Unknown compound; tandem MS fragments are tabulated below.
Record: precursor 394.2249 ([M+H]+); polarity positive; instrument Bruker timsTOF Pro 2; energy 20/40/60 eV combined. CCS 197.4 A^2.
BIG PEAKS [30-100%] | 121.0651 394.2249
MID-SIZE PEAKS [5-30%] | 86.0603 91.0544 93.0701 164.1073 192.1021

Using [M+H]+, the arithmetic 394.2249 - 1.0073 gives 393.2176 Da for M.
Accurate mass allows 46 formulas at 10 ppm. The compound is C22H27N5O2 (+2.9 ppm, 12 rings plus double bonds).
Fragment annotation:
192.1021 C11H14NO2+, loss of C11H14N4
164.1073 C10H14NO+, loss of C12H14N4O
121.0651 C8H9O+, loss of C14H19N5O
93.0701 C7H9+, loss of C15H19N5O2
91.0544 C7H7+, loss of C15H21N5O2; benzyl/tropylium
86.0603 C4H8NO+, loss of C18H20N4O
For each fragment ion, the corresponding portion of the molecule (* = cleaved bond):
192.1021 *Cc1ccccc1OCC(=O)N(C)C
121.0651 *COc1ccccc1C*
93.0701 *Cc1ccccc1*
91.0544 *Cc1ccccc1*
ID: CN(C)C(=O)COc1ccccc1CN1CCCC(c2nnc3ccccn23)C1  FORMULA: C22H27N5O2
